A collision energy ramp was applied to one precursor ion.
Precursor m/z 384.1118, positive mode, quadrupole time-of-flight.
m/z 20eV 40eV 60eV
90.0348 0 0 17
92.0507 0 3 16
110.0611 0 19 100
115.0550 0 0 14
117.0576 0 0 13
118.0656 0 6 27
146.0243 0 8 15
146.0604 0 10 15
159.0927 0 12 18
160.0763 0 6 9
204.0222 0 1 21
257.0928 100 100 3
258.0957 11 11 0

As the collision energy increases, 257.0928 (C14H13N2O3+) gives way to 110.0611 (C6H8NO+) as the dominant ion.
Which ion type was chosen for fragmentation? [M+H]+. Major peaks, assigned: 257.0928 C14H13N2O3+, 146.0604 C9H8NO+, 146.0243 C8H4NO2+, 118.0656 C8H8N+, 117.0576 C8H7N+, 110.0611 C6H8NO+, 92.0507 C6H6N+, 90.0348 C6H4N+. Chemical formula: C20H18ClN3O3. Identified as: N-(3-chlorophenyl)-3-[2-(3,5-dimethyl-1,2-oxazol-4-yl)acetamido]benzamide. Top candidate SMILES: Cc1noc(C)c1CC(=O)Nc1cccc(C(=O)Nc2cccc(Cl)c2)c1.
